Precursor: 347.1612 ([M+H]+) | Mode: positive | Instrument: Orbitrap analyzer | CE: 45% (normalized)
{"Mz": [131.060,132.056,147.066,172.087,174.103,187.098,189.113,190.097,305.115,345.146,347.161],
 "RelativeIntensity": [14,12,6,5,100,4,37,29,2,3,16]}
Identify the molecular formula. C19H18N6O. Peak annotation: 189.113 C10H13N4+, 187.098 C10H11N4+, 147.066 C7H7N4+, 132.056 C7H6N3+, 131.060 C8H7N2+. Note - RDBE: 14. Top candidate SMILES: c1cnc2[nH]cc(Cc3nc(-c4ccnc(N5CCCC5)c4)no3)c2c1.
